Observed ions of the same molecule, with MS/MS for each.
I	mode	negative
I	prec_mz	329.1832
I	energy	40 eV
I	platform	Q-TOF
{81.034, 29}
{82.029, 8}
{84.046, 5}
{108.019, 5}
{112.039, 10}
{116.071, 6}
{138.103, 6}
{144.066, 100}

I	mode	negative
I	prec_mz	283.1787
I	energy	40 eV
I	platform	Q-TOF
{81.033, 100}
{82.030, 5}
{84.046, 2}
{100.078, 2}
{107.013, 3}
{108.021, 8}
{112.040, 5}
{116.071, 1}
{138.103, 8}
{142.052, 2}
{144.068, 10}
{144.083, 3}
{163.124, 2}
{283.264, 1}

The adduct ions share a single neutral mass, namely 284.1850 from 329.1832 as [M+HCOO]-; 284.1860 from 283.1787 as [M-H]-.
{"formula": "C13H24N4O3", "fragments": "from the [M+HCOO]- precursor, 144.066 C6H10NO3-; 116.071 C5H10NO2-; 112.039 C5H6NO2-; 82.029 C4H4NO-; 81.034 C5H5O-", "smiles": "COCCC(CO)NC(=O)Nc1cnn(C(C)(C)C)c1", "name": "1-(1-tert-butyl-1H-pyrazol-4-yl)-3-(1-hydroxy-4-methoxybutan-2-yl)urea"}
